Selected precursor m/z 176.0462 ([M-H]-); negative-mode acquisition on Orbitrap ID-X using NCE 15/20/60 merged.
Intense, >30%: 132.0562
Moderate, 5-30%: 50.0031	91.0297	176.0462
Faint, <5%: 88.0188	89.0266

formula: C8H7N3O2
smiles: Cc1nnc2ccc(C(=O)O)cn12
name: 3-methyl-[1,2,4]triazolo[4,3-a]pyridine-6-carboxylic acid
